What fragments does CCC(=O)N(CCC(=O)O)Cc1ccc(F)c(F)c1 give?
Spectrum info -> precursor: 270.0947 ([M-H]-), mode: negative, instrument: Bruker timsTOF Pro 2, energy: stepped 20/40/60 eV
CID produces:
{(93.014, 0.21) = C6H2F-|(113.021, 0.45) = C6H3F2-|(198.073, 1.00) = C10H10F2NO-|(214.068, 0.10) = C10H10F2NO2-|(270.094, 0.02) = C13H14F2NO3-}
